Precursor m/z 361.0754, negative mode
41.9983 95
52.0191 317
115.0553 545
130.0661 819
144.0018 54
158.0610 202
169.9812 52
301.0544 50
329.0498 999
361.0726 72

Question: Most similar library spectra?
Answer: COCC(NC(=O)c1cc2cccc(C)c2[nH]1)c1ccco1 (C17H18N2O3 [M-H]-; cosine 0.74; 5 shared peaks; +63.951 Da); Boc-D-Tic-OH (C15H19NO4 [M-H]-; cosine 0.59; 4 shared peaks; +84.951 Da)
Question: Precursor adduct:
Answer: [M-H]-
Question: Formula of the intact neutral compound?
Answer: C18H16ClFN2O3
Question: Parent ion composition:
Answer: C18H15ClFN2O3-
Question: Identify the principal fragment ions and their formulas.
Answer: 329.0498 C17H11ClFN2O2-, 169.9812 C7H2ClFNO-, 158.0610 C10H8NO-, 144.0018 C6H4ClFN-, 130.0661 C9H8N-, 115.0553 C9H7-, 52.0191 C3H2N-, 41.9983 CNO-
Question: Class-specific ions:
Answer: 41.9983 = cyanate
Question: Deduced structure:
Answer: COC(=O)N1CCc2ccccc2C1C(=O)Nc1ccc(F)c(Cl)c1
Question: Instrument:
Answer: Orbitrap ID-X, MSn scans merged into one pseudo-MS2
Question: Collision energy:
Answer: stepped or merged NCE 15/20/30/40/60
